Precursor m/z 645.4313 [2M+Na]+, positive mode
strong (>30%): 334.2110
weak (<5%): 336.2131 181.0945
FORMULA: C16H29N3O3
PRECURSOR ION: C32H58N6NaO6+
FRAGMENTS: 334.2110 C16H29N3NaO3+
SMILES: C(C)OC(=O)N1CCN(C(=O)NC2CCC(C)CC2C)CC1
INSTRUMENT: Bruker timsTOF Pro 2
COLLISION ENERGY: 40 eV
CCS: 254.6
